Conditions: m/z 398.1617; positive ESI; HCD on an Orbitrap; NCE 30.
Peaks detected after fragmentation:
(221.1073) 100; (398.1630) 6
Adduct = [M+H]+
Neutral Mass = 397.1539
Precursor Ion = C23H20N5O2+
Fragments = 221.1073 C15H13N2+
Formula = C23H19N5O2
Smiles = O=C(NC(Cc1ccccc1)c1nc2ccccc2[nH]1)c1cc(-c2ccco2)[nH]n1
